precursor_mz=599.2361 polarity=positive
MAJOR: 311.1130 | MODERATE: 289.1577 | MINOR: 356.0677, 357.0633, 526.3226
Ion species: [2M+Na]+
Give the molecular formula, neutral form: C14H16N4O3
Which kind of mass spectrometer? Bruker timsTOF Pro 2
Which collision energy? 20 eV
Collision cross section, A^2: 221.4
